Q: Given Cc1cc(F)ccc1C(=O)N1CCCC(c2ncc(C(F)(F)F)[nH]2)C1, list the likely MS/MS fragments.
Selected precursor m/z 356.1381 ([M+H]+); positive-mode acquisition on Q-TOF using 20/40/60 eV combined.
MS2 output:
strong (>30%): 137.0401 [C8H6FO+] 356.1385 [C17H18F4N3O+] 109.0454 [C7H6F+]
weak (<5%): 83.0295
Ion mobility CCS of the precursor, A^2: 175.9
